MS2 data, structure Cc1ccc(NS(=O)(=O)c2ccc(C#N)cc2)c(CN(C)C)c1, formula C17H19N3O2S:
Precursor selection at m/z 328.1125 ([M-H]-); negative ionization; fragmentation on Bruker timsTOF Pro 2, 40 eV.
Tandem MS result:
102.0353 17 C7H4N-
118.0299 18
133.0124 14
134.0150 13
135.0075 2
165.9958 7 C7H4NO2S-
218.0841 3
219.0930 100
264.1528 3
Ion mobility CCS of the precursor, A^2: 178.9
